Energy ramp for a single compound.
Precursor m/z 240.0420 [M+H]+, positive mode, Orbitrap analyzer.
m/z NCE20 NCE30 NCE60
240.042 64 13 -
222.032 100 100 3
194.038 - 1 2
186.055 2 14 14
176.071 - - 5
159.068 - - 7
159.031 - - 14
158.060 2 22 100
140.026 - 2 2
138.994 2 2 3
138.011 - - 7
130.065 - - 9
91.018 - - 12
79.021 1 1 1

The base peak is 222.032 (C11H9ClNO2+) when the collision energy is low and 158.060 (C10H8NO+) when it is high.
Q: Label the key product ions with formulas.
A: 222.032 C11H9ClNO2+, 186.055 C11H8NO2+, 159.031 C9H5NO2+, 158.060 C10H8NO+, 91.018 C6H3O+
Q: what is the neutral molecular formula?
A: C11H10ClNO3
Q: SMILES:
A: C1CC(=O)N(c2cc(C(=O)O)ccc2Cl)C1
Q: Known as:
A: 4-chloro-3-(2-oxopyrrolidin-1-yl)benzoic Acid
